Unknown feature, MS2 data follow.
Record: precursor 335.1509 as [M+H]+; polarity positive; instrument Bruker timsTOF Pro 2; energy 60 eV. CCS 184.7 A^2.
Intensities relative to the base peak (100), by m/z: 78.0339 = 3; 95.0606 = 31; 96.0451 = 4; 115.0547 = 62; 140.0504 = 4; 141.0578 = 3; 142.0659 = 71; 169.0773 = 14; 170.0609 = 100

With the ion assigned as [M+H]+, the free molecule has mass 335.1509 - 1.0073 = 334.1436.
Taking C19H18N4O2 from the 57 candidates at 10 ppm (+1.9 ppm error, RDBE 13).
Which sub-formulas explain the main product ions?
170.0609 C11H8NO+, loss of C8H11N3O
169.0773 C11H9N2+, loss of C8H10N2O2
142.0659 C10H8N+, loss of C9H11N3O2
140.0504 C10H6N+, loss of C9H13N3O2
95.0606 C5H7N2+, loss of C14H12N2O2
78.0339 C5H4N+, loss of C14H15N3O2
Putative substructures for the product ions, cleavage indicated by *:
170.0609 *C(=O)c1cccc2ccc(C)nc12
142.0659 *c1cccc2ccc(C)nc12
140.0504 *c1cccc2ccc(C)nc12
95.0606 *Nc1ccncc1
Solution: 3-[(2-methylquinolin-8-yl)formamido]-N-(pyridin-4-yl)propanamide (C19H18N4O2), SMILES Cc1ccc2cccc(C(=O)NCCC(=O)Nc3ccncc3)c2n1.
